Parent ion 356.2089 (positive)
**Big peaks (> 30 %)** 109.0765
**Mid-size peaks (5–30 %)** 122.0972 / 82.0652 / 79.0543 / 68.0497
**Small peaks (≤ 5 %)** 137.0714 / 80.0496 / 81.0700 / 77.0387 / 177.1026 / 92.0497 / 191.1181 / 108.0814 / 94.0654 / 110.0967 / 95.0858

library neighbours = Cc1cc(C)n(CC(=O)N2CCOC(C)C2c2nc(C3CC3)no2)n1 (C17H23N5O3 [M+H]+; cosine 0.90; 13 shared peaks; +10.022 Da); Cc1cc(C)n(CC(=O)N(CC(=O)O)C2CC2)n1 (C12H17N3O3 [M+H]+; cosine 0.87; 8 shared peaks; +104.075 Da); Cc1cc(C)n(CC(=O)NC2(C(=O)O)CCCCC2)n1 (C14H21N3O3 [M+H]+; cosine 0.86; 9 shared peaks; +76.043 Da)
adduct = [M+H]+
neutral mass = 355.2008
formula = C19H25N5O2
fragments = 122.0972 C8H12N+, 109.0765 C6H9N2+, 79.0543 C6H7+
groups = amide, pyrrolidine, pyrazole
smiles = C1N(C(=O)Cn2nc(C)cc2C)CC2CCCC12c1nnc(C2CC2)o1
instrument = Bruker timsTOF Pro 2
collision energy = 60 eV
ccs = 182.4
